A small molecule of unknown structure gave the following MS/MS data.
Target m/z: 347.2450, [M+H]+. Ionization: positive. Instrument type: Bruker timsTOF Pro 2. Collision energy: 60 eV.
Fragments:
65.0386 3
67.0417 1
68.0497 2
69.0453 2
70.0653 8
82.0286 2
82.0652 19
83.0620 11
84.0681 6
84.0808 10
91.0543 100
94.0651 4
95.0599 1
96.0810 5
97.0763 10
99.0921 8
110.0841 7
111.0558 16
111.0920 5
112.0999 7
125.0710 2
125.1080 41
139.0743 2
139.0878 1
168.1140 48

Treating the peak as [M+H]+ leaves a neutral of 347.2450 - 1.0073 = 346.2377 Da.
Mass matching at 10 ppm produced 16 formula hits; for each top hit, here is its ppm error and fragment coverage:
C12H30N10S +0.5 ppm, 74%
C19H30N4O2 +2.4 ppm, 95%
C12H27FN10O +6.9 ppm, 95%
C14H28F2N8 -8.0 ppm, 74%
C24H30N2 -9.2 ppm, 74%
Parsimony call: C19H30N4O2 (+2.4 ppm, RDBE 7) beats C12H27FN10O, which covers the fragments equally but needs more heteroatom kinds.
With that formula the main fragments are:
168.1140 C8H14N3O+, loss of C11H17NO
125.1080 C7H13N2+, loss of C12H18N2O2
111.0558 C5H7N2O+, loss of C14H24N2O
97.0763 C5H9N2+, loss of C14H22N2O2
91.0543 C7H7+, loss of C12H24N4O2; benzyl/tropylium
83.0620 C4H7N2+, loss of C15H24N2O2
82.0652 C5H8N+, loss of C14H23N3O2
Q: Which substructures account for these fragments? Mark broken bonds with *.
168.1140 *C(=O)NCC1CN2CCN1CC2
125.1080 *CC1CN2CCN1CC2
97.0763 *CN1CCN(*)CC1
91.0543 *Cc1ccccc1
The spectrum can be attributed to 3-benzyl-1-({1,4-diazabicyclo[2.2.2]octan-2-yl}methyl)-3-(2-hydroxy-2-methylpropyl)urea, C19H30N4O2, CC(C)(O)CN(Cc1ccccc1)C(=O)NCC1CN2CCN1CC2.
